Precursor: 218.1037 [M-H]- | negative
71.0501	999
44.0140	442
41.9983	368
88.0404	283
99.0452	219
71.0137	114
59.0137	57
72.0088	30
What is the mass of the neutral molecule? 219.1107. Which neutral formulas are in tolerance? C5H13F4N5 (+1.2 ppm), C9H17NO5 (+1.4 ppm), C10H21NS2 (-2.6 ppm), C10H13N5O (-4.7 ppm). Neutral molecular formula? C9H17NO5. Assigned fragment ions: 71.0501 C4H7O-; 44.0140 CH2NO-; 41.9983 CNO-. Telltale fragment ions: 59.0137 = acetate or sugar cross-ring ion, 41.9983 = cyanate. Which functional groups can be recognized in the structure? carboxylic acid; amide; alcohol. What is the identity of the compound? pantothenic acid. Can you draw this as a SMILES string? OC(=O)CCNC(=O)C(O)C(C)(C)CO. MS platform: Orbitrap ID-X. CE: NCE 60.
